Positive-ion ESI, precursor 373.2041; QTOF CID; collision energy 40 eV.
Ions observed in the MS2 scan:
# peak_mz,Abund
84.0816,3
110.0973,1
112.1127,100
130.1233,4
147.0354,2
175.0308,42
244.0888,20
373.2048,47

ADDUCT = [M+H]+
FORMULA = C20H25FN4O2
GROUPS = amide; tertiary amine; benzene ring; piperidine; pyrrolidine; aryl fluoride
SMILES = O=C(c1cc2nccnc2cc1F)N1CCC(OCCN2CCCCC2)C1
